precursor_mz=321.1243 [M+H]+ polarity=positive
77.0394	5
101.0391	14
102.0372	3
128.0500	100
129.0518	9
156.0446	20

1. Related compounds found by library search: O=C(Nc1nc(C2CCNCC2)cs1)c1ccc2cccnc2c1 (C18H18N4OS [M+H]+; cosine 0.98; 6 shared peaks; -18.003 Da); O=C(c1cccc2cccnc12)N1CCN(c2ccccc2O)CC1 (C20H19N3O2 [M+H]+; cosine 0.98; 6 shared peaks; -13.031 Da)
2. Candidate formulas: C19H16N2O3 (+2.9 ppm), C11H21ClN6OS (-4.9 ppm), C14H14F2N6O (-8.4 ppm); 59 CHNOPSFCl formulas within 10 ppm
3. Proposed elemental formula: C19H16N2O3
4. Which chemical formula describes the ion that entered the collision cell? C19H17N2O3+
5. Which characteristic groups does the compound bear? carboxylic acid, amide, benzene ring, pyridine
6. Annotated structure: O=C(NC(Cc1ccccc1)C(=O)O)c1cccc2cccnc12
7. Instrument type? Bruker timsTOF Pro 2
8. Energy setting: 60 eV
9. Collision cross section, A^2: 174.5
